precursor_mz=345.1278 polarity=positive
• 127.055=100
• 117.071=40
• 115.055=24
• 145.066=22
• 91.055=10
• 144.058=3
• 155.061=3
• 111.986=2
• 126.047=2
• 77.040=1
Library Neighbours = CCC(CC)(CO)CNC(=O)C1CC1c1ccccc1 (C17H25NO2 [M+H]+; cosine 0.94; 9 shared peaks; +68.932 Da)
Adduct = [M+H]+
Candidate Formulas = C16H25O4PS (-1.7 ppm), C18H20N2O3S (+3.1 ppm), C21H16F4 (+5.0 ppm), C14H26ClFO4S (-5.6 ppm), C10H17ClN10O2 (-5.6 ppm); 79 CHNOPSFCl formulas within 10 ppm
Formula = C18H20N2O3S
Smiles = CC(C)c1ccc(C2CC2C(=O)NCc2nc(C(=O)O)cs2)cc1
Instrument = Bruker timsTOF Pro 2
Collision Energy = 60 eV
Ccs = 194.5
